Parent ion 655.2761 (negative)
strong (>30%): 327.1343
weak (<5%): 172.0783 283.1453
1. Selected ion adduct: [2M-H]-
2. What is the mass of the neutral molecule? 328.1423
3. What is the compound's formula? C18H20N2O4
4. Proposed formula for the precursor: C36H39N4O8-
5. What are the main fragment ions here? 327.1343 C18H19N2O4-, 283.1453 C17H19N2O2-
6. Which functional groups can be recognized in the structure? carboxylic acid, amide, methoxy, benzene ring, pyridine, piperidine
7. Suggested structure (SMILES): COc1ccc2nc(C)c(C(=O)N3CCC(C(=O)O)CC3)cc2c1
8. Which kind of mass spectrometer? Bruker timsTOF Pro 2
9. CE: 40 eV
10. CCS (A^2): 251.6
